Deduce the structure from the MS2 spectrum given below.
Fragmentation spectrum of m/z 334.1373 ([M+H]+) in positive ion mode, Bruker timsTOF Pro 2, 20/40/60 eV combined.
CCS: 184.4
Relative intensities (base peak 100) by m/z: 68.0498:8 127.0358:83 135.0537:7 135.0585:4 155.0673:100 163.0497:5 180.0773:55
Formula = C17H17F2N3O2
Smiles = CC(C)(NC(=O)c1cc(=O)[nH]c(C2CC2)n1)c1ccc(F)c(F)c1
